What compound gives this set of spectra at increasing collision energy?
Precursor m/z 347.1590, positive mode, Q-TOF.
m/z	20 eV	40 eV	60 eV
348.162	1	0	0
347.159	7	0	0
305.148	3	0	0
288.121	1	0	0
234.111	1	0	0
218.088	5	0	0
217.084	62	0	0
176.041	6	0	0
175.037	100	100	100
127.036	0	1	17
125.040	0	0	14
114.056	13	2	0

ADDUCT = [M+H]+
FORMULA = C16H21F3N2O3
SMILES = CC(=O)NCCC(=O)NCc1ccc(OC(C)C)cc1C(F)(F)F
